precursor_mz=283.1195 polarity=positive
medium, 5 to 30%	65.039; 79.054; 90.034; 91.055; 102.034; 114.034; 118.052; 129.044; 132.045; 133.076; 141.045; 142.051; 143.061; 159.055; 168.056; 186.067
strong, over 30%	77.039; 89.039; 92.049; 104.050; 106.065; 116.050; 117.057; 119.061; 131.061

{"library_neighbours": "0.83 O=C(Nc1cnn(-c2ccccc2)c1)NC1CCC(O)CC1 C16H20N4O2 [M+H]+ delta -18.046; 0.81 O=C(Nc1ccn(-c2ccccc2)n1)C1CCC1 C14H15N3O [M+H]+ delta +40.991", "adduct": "[M+H]+", "formula": "C15H14N4O2", "smiles": "Cc1cc(CC(=O)Nc2ccnn2-c2ccccc2)no1", "name": "2-(5-methyl-1,2-oxazol-3-yl)-N-(1-phenyl-1H-pyrazol-5-yl)acetamide", "instrument": "Bruker timsTOF Pro 2", "collision_energy": "60 eV", "ccs": "161.1"}
